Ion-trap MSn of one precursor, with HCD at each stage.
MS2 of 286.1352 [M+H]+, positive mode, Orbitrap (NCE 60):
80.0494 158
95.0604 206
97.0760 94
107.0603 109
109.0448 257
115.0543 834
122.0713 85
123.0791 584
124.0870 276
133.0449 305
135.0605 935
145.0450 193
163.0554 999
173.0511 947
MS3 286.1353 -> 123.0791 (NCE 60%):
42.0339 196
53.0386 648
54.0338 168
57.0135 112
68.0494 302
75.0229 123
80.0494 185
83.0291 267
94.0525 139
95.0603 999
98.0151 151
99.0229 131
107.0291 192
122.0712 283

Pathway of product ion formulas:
C16H17FN3O+ -(C10H8FO)-> C6H9N3+
formula	C16H16FN3O
smiles	C1C(C(=O)NCc2cc(C)ncn2)C1c1ccc(F)cc1
